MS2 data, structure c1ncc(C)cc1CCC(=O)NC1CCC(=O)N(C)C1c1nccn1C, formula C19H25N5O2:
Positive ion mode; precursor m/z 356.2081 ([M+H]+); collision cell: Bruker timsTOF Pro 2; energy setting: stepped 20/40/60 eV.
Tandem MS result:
83.061 18 C4H7N2+
95.061 6 C5H7N2+
96.069 8 C5H8N2+
106.066 6 C7H8N+
109.077 16 C6H9N2+
120.082 26 C8H10N+
123.092 5 C7H11N2+
127.088 8 C6H11N2O+
133.077 5 C8H9N2+
148.077 24 C9H10NO+
150.103 22 C8H12N3+
164.119 12 C9H14N3+
178.098 38 C9H12N3O+
191.130 10 C10H15N4+
192.114 60 C10H14N3O+
209.141 8 C10H17N4O+
274.156 11 C15H20N3O2+
325.167 12 C18H21N4O2+
338.200 7 C19H24N5O+
356.209 100 C19H26N5O2+
CCS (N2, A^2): 181.6
